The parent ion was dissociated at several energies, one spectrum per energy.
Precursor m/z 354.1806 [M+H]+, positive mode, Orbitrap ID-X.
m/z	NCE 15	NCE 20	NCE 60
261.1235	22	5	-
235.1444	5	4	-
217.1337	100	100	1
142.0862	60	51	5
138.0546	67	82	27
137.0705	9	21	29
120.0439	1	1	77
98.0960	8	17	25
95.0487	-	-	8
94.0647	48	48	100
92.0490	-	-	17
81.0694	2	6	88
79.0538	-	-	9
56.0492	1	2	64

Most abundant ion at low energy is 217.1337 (C13H17N2O+); at high energy it is 94.0647 (C6H8N+).
Q: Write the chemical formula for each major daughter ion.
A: 261.1235 C14H17N2O3+, 217.1337 C13H17N2O+, 142.0862 C7H12NO2+, 138.0546 C7H8NO2+, 137.0705 C7H9N2O+, 120.0439 C7H6NO+, 98.0960 C6H12N+, 94.0647 C6H8N+
Q: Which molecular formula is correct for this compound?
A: C20H23N3O3
Q: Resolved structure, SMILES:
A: C1CCC(NC(=O)Nc2ccccc2)CC1OC(=O)Nc1ccccc1
